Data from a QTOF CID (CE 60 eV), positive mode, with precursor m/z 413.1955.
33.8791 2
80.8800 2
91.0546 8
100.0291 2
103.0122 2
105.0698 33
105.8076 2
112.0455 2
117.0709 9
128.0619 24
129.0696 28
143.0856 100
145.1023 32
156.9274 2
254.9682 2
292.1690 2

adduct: [M+Na]+
candidate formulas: C18H29F3N4S (-0.6 ppm), C23H26N4O2 (+1.8 ppm), C16H31FN6S2 (+7.0 ppm), C12H32ClFN8OS (-7.6 ppm), C13H29F3N6O2S (+9.7 ppm); 76 CHNOPSFCl formulas within 10 ppm
formula: C23H26N4O2
diagnostic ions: 91.0546 = benzyl/tropylium
groups: urea; benzene ring
smiles: Cc1ccc(CC2CN(C(=O)NCC(C)c3nc(-c4ccccc4)no3)C2)cc1
